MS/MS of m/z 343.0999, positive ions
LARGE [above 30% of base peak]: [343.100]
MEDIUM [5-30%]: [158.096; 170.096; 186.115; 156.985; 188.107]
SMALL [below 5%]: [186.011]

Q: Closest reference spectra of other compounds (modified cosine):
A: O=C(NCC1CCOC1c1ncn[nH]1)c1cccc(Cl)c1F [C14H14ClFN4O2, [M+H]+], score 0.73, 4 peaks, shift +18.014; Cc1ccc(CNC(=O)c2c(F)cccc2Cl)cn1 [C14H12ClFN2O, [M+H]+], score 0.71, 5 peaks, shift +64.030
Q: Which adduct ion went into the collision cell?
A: [M+H]+
Q: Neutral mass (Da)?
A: 342.0935
Q: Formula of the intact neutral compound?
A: C19H16ClFN2O
Q: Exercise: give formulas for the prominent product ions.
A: 186.115 C12H14N2+, 186.011 C8H6ClFNO+, 170.096 C12H12N+, 158.096 C11H12N+, 156.985 C7H3ClFO+
Q: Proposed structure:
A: Cn1cc2c3c(cccc31)CN(C(=O)c1cc(F)ccc1Cl)CC2
Q: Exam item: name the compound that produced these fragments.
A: (2-CHLORO-5-FLUOROPHENYL)(1-METHYL-1,3,4,6-TETRAHYDRO-5H-AZEPINO[5,4,3-CD]INDOL-5-YL)METHANONE
Q: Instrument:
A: Orbitrap ID-X
Q: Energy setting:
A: NCE 20
